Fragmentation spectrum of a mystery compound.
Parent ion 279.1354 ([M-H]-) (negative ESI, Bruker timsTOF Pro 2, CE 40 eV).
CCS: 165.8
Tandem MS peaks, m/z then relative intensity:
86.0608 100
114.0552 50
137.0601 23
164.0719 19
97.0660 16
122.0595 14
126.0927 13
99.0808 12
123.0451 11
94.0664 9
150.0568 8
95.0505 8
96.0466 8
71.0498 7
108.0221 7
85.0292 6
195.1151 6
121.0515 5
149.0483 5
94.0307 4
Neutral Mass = 280.1423
Precursor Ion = C14H19N2O4-
Fragments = 164.0719 C9H10NO2-; 137.0601 C8H9O2-; 114.0552 C5H8NO2-; 97.0660 C6H9O-; 86.0608 C4H8NO-
Formula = C14H20N2O4
Smiles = Cc1noc(C)c1CC(C)C(=O)N(CC(=O)O)C1CC1
Name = 2-{N-cyclopropyl-2-[(3,5-dimethyl-1,2-oxazol-4-yl)methyl]propanamido}acetic acid
